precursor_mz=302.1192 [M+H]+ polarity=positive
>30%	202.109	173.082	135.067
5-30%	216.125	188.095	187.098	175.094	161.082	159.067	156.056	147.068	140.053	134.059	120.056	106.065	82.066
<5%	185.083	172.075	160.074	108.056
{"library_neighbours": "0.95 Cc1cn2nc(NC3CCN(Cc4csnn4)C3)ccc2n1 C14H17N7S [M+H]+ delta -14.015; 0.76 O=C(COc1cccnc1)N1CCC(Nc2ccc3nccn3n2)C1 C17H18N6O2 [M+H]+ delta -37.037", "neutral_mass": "301.1110", "formula": "C13H15N7S", "groups": "tertiary amine; pyrrolidine; imidazole", "name": "N-{imidazo[1,2-b]pyridazin-6-yl}-1-[(1,2,3-thiadiazol-4-yl)methyl]pyrrolidin-3-amine", "smiles": "c1cn2nc(NC3CCN(Cc4csnn4)C3)ccc2n1", "instrument": "Bruker timsTOF Pro 2", "collision_energy": "40 eV", "ccs": "169.8"}
